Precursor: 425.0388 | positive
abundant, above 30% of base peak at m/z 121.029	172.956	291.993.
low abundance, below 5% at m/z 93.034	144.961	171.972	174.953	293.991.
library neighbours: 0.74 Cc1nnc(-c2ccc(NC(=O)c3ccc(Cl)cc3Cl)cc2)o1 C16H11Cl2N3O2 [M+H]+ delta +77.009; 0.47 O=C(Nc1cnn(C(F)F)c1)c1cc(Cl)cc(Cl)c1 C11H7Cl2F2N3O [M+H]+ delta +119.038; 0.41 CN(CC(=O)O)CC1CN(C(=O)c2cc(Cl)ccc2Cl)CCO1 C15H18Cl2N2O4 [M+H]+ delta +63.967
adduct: [M+H]+
neutral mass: 424.0305
formula: C18H12Cl2F2N4O2
rdbe: 13
smiles: O=C(Nc1cnn(C(F)F)c1)c1ccc(NC(=O)c2cc(Cl)cc(Cl)c2)cc1
name: 3,5-dichloro-N-(4-{[1-(difluoromethyl)-1H-pyrazol-4-yl]carbamoyl}phenyl)benzamide
instrument: Bruker timsTOF Pro 2
collision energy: 40 eV
ccs: 210.2
